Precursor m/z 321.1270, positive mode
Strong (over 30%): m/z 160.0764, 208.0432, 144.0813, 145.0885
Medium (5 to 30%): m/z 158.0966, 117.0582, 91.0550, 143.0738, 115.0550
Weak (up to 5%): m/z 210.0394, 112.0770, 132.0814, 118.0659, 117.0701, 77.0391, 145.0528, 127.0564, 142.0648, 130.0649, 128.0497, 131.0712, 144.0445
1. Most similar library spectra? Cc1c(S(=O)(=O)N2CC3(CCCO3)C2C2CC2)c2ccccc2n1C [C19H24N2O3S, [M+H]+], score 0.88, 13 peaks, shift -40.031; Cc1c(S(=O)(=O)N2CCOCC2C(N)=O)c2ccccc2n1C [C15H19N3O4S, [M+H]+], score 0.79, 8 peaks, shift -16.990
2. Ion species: [M+H]+
3. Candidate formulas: C16H17F5O (-0.7 ppm), C16H20N2O3S (+0.8 ppm), C13H24ClF3OS (+2.7 ppm), C11H21ClN6OS (+3.5 ppm); 55 CHNOPSFCl formulas within 10 ppm
4. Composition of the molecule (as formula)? C16H20N2O3S
5. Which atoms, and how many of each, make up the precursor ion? C16H21N2O3S+
6. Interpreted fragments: 208.0432 C10H10NO2S+; 145.0885 C10H11N+; 144.0813 C10H10N+; 143.0738 C10H9N+; 115.0550 C9H7+
7. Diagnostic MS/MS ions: 77.0391 = phenyl
8. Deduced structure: c1cccc2c(S(=O)(=O)N3CCOCC34CC4)c(C)n(C)c12
9. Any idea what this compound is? 1,2-dimethyl-3-{7-oxa-4-azaspiro[2.5]octane-4-sulfonyl}-1H-indole
10. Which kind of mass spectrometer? Bruker timsTOF Pro 2
11. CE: 20/40/60 eV combined
12. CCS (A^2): 165.9
